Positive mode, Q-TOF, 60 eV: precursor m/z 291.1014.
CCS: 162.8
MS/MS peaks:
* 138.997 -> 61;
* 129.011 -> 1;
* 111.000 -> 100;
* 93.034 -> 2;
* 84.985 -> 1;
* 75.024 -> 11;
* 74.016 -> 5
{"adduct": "[M+H]+", "formula": "C14H15ClN4O", "groups": "amide, benzene ring, piperidine, aryl chloride", "smiles": "O=C(c1ccccc1Cl)N1CCCC(n2ccnn2)C1", "name": "1-(2-chlorobenzoyl)-3-(1H-1,2,3-triazol-1-yl)piperidine"}
